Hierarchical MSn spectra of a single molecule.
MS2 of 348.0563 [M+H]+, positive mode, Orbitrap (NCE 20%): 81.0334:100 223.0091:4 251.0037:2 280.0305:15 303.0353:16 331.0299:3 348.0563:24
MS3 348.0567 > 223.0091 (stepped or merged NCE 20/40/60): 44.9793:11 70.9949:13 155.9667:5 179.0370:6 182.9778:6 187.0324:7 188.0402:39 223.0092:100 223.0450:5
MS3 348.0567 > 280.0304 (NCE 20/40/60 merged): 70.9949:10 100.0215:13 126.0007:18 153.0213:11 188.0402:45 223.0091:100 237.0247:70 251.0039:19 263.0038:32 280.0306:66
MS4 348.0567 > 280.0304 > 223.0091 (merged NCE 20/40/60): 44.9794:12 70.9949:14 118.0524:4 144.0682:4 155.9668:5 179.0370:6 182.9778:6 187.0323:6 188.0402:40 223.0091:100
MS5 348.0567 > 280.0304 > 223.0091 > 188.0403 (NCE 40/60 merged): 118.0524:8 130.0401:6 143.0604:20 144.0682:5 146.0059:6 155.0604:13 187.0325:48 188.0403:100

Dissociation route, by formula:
C16H15ClN3O2S+ -(C6H7NO2)-> C10H8ClN2S+
C16H15ClN3O2S+ -(C4H4O)-> C12H11ClN3OS+ -(C2H3NO)-> C10H8ClN2S+ -(Cl)-> C10H8N2S+
Formula: C16H14ClN3O2S
Smiles: O=C(Cc1csc(Nc2cccc(Cl)c2)n1)NCc1ccco1
